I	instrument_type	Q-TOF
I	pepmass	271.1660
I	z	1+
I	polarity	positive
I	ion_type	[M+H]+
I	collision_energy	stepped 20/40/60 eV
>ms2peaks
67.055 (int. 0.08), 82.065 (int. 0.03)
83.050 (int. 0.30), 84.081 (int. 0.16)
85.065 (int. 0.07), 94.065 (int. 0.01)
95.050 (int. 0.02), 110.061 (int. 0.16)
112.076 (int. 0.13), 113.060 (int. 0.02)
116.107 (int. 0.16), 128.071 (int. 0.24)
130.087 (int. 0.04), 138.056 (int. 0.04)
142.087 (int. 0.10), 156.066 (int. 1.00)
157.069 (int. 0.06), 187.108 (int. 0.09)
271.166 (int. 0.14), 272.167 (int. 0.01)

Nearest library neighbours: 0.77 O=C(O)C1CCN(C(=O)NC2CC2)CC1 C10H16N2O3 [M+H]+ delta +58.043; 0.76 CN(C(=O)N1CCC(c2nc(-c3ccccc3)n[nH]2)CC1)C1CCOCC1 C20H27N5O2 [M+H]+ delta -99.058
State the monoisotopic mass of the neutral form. 270.1580
Formulas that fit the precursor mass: C13H22N2O4 (+2.8 ppm), C11H19FN6O (-6.3 ppm), C13H25ClF2O (+9.3 ppm); 13 CHNOPSFCl formulas within 10 ppm
Provide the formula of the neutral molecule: C13H22N2O4
Please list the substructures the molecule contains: carboxylic acid; urea; piperidine
Report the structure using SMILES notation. C1CC(C(=O)O)CCN1C(=O)N(C)C1CCOCC1
